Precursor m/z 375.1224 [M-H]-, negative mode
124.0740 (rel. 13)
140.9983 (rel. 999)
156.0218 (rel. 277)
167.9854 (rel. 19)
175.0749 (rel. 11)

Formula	C18H21ClN4O3
Fragments	156.0218 C7H7ClNO-
Name	N-(5-chloro-2-methoxyphenyl)-2-{2-ethyl-3-oxo-2H,3H,5H,6H,7H,8H-pyrido[4,3-c]pyridazin-6-yl}acetamide
Smiles	c1(NC(=O)CN2CCc3nn(CC)c(=O)cc3C2)cc(Cl)ccc1OC
Instrument	Bruker timsTOF Pro 2
Collision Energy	40 eV
Ccs	195.8
